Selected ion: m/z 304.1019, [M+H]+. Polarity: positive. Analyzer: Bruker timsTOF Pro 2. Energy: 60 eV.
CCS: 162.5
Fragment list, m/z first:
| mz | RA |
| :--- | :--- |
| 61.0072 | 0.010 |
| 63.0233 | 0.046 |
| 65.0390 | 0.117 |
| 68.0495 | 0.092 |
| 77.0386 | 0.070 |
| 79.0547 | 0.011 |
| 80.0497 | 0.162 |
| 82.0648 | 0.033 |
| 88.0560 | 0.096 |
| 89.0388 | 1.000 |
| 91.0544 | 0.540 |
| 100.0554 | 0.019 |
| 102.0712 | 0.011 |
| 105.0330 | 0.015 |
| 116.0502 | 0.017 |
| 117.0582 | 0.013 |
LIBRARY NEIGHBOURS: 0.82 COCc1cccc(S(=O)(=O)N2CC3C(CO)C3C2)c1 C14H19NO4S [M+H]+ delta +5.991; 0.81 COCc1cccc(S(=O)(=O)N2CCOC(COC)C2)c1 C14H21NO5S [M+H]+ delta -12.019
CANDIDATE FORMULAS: C13H18FNO4S (+1.9 ppm), C8H14ClN9O2 (-4.2 ppm), C13H21NO3S2 (-5.5 ppm), C13H13N5O4 (-7.0 ppm), C11H24Cl2NO2P (+8.1 ppm); 43 CHNOPSFCl formulas within 10 ppm
FORMULA: C13H18FNO4S
PRECURSOR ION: C13H19FNO4S+
FRAGMENTS: 91.0544 C7H7+; 89.0388 C7H5+; 88.0560 C4H7FN+; 80.0497 C5H6N+; 65.0390 C5H5+
GROUPS: alcohol, methoxy, sulfonamide, benzene ring, pyrrolidine
SMILES: COCc1cccc(S(=O)(=O)N2CC(F)CC2CO)c1
NAME: [(2S,4S)-4-fluoro-1-[3-(methoxymethyl)benzenesulfonyl]pyrrolidin-2-yl]methanol
